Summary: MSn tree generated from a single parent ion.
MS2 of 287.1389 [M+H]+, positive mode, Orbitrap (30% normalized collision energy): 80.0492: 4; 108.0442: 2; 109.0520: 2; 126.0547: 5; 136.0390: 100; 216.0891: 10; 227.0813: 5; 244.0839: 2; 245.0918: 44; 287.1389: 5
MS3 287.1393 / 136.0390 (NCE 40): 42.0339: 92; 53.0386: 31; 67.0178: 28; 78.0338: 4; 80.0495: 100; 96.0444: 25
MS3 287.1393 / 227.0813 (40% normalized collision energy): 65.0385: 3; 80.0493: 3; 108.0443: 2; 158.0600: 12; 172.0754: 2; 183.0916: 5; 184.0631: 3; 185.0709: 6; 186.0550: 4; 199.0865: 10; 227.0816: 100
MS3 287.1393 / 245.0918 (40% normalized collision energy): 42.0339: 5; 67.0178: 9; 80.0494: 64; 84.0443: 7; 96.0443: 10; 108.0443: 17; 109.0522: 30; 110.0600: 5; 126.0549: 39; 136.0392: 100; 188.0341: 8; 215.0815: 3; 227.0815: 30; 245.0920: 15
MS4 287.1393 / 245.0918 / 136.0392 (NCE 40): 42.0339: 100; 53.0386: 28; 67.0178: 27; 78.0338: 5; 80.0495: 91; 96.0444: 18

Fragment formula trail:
C16H19N2O3+, minus C9H13NO gives C7H6NO2+
C16H19N2O3+, minus C3H8O gives C13H11N2O2+
C16H19N2O3+, minus C3H6 gives C13H13N2O3+, minus C6H7NO gives C7H6NO2+
FORMULA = C16H18N2O3
SMILES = CC(C)Oc1ccccc1NC(=O)c1ccn(C)c(=O)c1
